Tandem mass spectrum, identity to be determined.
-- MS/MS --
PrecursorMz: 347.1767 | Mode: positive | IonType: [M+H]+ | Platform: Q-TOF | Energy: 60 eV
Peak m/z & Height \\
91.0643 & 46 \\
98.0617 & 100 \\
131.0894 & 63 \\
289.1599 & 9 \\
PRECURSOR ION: C19H27N2O2S+
FORMULA: C19H26N2O2S
GROUPS: amide; lactam; thioether; benzene ring
SMILES: c1ccc2c(c1)C(SCC(=O)NCCCN1CCCC1=O)CCC2
